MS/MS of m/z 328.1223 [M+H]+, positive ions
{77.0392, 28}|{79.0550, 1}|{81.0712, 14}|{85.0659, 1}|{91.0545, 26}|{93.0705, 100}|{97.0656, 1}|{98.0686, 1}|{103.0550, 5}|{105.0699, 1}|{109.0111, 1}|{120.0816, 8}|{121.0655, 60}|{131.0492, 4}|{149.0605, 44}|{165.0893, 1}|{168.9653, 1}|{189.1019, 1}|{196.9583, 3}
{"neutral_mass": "327.1140", "candidate_formulas": "C8H18F5N5OS (-0.6 ppm), C14H19FN3O3P (+0.7 ppm), C16H23ClNO2P (-1.4 ppm), C15H21NO5S (+3.0 ppm); 46 CHNOPSFCl formulas within 10 ppm", "formula": "C15H21NO5S", "fragments": "149.0605 C9H9O2+; 121.0655 C8H9O+; 120.0816 C8H10N+; 103.0550 C8H7+; 93.0705 C7H9+; 91.0545 C7H7+; 81.0712 C6H9+; 77.0392 C6H5+", "diagnostic_ions": "91.0545 = benzyl/tropylium, 77.0392 = phenyl", "smiles": "Cc1cccc(C(NS(=O)(=O)CC2CCCCO2)C(=O)O)c1", "instrument": "Bruker timsTOF Pro 2", "collision_energy": "40 eV", "ccs": "182.8"}
